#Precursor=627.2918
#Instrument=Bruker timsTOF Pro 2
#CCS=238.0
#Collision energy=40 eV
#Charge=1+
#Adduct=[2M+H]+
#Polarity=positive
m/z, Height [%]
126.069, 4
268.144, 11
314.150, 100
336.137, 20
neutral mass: 313.1426
formula: C17H19N3O3
smiles: Cc1cc(C(=O)N2CCC(C(=O)O)(c3ccccc3)CC2)n[nH]1
name: 1-(5-methyl-1H-pyrazole-3-carbonyl)-4-phenylpiperidine-4-carboxylic acid
